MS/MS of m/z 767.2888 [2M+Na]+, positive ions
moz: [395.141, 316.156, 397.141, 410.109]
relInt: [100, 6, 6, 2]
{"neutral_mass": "372.1508", "formula": "C20H24N2O3S", "precursor_ion": "C40H48N4NaO6S2+", "rdbe": "10", "instrument": "Bruker timsTOF Pro 2", "collision_energy": "60 eV", "ccs": "275.3"}
